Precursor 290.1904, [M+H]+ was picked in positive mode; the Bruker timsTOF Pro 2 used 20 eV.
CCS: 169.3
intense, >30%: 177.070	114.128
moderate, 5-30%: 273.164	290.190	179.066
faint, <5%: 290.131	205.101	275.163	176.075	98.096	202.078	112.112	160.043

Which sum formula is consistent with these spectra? C13H27N3O2S
Elemental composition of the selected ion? C13H28N3O2S+
Assigned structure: CC1CC(C)CN(S(=O)(=O)N2CCC(N)CC2C)C1
